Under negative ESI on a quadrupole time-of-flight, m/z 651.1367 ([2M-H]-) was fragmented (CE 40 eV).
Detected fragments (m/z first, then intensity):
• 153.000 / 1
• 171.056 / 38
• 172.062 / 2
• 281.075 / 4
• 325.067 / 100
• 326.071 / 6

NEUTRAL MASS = 326.0725
PRECURSOR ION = C34H27N4O6S2-
FRAGMENTS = 281.075 C16H13N2OS-; 171.056 C10H7N2O-
FORMULA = C17H14N2O3S
RDBE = 12
GROUPS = carboxylic acid; amide; benzene ring; pyridine; thiophene
SMILES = O=C(O)CC(NC(=O)c1cncc2ccccc12)c1cccs1
